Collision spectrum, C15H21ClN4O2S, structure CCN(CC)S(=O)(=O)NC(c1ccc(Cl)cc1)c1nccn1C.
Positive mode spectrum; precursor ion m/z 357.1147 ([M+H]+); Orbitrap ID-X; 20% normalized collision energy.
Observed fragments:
74.096 14
205.053 67
284.026 100
